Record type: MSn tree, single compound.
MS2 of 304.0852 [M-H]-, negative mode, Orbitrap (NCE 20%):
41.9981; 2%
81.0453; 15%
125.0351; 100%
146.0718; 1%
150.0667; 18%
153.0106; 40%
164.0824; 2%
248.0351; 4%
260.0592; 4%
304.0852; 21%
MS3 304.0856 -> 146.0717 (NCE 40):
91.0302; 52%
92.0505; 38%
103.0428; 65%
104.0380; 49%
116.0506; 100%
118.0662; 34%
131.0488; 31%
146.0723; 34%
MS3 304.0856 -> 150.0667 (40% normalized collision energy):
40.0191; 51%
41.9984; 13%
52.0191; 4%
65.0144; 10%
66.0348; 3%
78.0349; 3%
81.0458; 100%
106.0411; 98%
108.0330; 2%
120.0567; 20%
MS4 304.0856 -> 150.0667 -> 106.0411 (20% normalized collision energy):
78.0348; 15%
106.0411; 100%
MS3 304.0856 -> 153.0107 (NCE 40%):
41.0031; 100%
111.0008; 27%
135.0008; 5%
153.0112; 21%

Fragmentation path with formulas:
C15H15ClN3O2- -(C7H7ClO2)-> C8H8N3-
C15H15ClN3O2- -(C8H7ClO)-> C7H8N3O- -(C2H4O)-> C5H4N3-
C15H15ClN3O2- -(C7H9N3O)-> C8H6ClO-
Based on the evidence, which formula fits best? C15H16ClN3O2
Translate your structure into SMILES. Cc1cc(C(=O)N2CCOC(c3ccc(Cl)cc3)C2)n[nH]1
